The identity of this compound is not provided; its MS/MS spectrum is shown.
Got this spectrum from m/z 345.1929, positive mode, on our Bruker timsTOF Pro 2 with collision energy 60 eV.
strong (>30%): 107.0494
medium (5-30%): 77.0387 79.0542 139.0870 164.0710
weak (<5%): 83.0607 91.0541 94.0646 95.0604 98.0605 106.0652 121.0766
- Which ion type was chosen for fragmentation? [M+H]+
- What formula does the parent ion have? C18H25N4O3+
- Can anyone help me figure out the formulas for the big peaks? 164.0710 C9H10NO2+; 107.0494 C7H7O+; 77.0387 C6H5+
- Which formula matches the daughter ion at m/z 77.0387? C6H5+
- What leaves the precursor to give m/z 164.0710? C9H15N3O
- Are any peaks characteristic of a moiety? 91.0541 = benzyl/tropylium; 77.0387 = phenyl
- MolecularFormula: C18H24N4O3
- RDBE: 9
- Record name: 2-[3-({2-[(4-methyl-1H-pyrazol-1-yl)methyl]morpholin-4-yl}methyl)phenoxy]acetamide
- Identify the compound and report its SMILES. Cc1cnn(CC2CN(Cc3cccc(OCC(N)=O)c3)CCO2)c1
